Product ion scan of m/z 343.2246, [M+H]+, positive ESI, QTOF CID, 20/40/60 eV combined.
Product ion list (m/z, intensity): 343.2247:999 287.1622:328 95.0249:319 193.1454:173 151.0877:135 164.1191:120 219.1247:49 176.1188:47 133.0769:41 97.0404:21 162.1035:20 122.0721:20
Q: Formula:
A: C18H26N6O
Q: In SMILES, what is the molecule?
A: Cc1n[nH]c(C2CN(C(=O)c3ccnn3CC(C)C)CC2C2CC2)n1
